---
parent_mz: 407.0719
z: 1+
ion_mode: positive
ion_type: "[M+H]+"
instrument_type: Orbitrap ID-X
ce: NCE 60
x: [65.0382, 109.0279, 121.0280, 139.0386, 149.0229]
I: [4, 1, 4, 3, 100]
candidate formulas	C17H14N2O10 (-0.5 ppm), C18H18N2O5S2 (-2.7 ppm), C13H13ClF6N4O2 (+3.7 ppm), C15H19O11P (-4.6 ppm); 133 CHNOPSFCl formulas within 5 ppm
formula	C18H18N2O5S2
smiles	O=C(c1ccc2c(c1)OCO2)N1CC2CC1CC2NS(=O)(=O)c1cccs1
